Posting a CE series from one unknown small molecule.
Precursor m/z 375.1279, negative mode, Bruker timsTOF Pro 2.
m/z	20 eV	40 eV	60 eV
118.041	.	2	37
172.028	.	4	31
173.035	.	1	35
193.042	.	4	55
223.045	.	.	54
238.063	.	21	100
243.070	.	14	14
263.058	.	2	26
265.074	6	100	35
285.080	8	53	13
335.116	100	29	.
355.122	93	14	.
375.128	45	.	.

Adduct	[M-H]-
Fragments	355.122 C18H16FN4O3-, 335.116 C18H15N4O3-, 193.042 C9H6FN2O2-, 173.035 C9H5N2O2-, 172.028 C9H4N2O2-, 118.041 C6H4N3-
Formula	C18H18F2N4O3
Name	N-(5-acetamido-2,4-difluorophenyl)-2-(2-methylpropanamido)pyridine-4-carboxamide
Smiles	CC(=O)Nc1cc(NC(=O)c2ccnc(NC(=O)C(C)C)c2)c(F)cc1F
